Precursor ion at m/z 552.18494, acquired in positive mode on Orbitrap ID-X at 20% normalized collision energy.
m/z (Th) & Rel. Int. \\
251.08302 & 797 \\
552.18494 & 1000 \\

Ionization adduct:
[M+H]+
Monoisotopic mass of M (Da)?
551.1769
Formula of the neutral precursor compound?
C31H23F2N5O3
Name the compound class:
Anilides
Resolved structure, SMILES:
Cc1c(C(=O)Nc2ccc(Oc3ccnc4[nH]cc(-c5ccccc5)c34)c(F)c2)c(=O)n(-c2ccc(F)cc2)n1C
